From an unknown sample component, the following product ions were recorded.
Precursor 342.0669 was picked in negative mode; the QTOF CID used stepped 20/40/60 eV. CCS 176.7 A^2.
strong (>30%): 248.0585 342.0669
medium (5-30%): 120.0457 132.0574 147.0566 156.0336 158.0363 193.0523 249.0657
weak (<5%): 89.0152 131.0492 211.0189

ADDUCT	[M-H]-
NEUTRAL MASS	343.0739
PRECURSOR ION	C15H12N5O3S-
FRAGMENTS	211.0189 C8H7N2O3S-, 147.0566 C8H7N2O-, 132.0574 C7H6N3-, 89.0152 C5HN2-
FORMULA	C15H13N5O3S
RDBE	12
GROUPS	aniline nitrogen; sulfonamide; benzene ring; pyridine; pyrazole
SMILES	CCc1noc2ncc(S(=O)(=O)Nc3cccc4[nH]ncc34)cc12
